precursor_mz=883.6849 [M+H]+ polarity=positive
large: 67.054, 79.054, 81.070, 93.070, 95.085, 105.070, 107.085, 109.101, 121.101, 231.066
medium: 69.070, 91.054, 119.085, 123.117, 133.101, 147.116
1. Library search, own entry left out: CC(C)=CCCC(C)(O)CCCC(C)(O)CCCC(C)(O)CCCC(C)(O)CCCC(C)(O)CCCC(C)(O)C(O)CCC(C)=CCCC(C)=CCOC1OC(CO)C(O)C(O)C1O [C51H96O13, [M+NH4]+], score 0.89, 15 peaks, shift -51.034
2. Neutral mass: 882.6796
3. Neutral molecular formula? C51H94O11
4. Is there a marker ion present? 69.070 = prenyl cation
5. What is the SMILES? CC(C)=CCCC(C)(O)CCCC(C)(O)CCCC(C)(O)CCCC(C)(O)CCCC(C)(O)CCCC(C)=CCCC(C)=CCCC(C)=CCOC1OC(CO)C(O)C(O)C1O
6. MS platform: Orbitrap ID-X
7. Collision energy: NCE 60%
